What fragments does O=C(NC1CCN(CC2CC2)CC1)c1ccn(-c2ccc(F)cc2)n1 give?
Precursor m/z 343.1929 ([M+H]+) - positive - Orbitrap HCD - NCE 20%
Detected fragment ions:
strong (>30%): 343.1928 [C19H24FN4O+]
medium (5-30%): 138.1273 [C9H16N+] 153.0706
weak (<5%): 240.0423 289.1458 [C15H18FN4O+]
